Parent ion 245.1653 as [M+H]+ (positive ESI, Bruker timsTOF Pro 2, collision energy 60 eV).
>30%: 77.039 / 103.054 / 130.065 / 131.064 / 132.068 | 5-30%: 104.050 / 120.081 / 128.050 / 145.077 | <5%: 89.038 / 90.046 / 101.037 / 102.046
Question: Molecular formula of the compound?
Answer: C15H20N2O
Question: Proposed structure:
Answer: Cc1[nH]c2ccccc2c1NC(=O)CC(C)(C)C
Question: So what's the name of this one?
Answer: 3,3-dimethyl-N-(2-methyl-1H-indol-3-yl)butanamide
